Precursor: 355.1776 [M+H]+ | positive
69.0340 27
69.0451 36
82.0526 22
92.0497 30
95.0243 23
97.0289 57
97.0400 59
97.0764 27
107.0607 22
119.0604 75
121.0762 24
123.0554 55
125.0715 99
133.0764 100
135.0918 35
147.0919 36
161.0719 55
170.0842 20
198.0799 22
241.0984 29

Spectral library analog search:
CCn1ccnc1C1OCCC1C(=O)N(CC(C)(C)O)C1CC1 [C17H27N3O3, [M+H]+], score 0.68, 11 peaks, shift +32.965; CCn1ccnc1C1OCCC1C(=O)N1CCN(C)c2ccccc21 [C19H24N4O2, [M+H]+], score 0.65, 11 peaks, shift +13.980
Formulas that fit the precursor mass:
C19H22N4O3 (+3.2 ppm), C16H28F2O4S (+7.6 ppm), C24H22N2O (-8.2 ppm); 51 CHNOPSFCl formulas within 10 ppm
Anyone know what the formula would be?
C19H22N4O3
Which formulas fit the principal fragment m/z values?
133.0764 C8H9N2+; 125.0715 C6H9N2O+; 119.0604 C7H7N2+; 97.0400 C4H5N2O+; 97.0289 C5H5O2+
Connectivity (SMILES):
CCn1ccnc1C1OCCC1C(=O)N1CC(=O)N(C)c2ccccc21
MS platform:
Bruker timsTOF Pro 2
Which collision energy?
60 eV
Collision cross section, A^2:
181.3
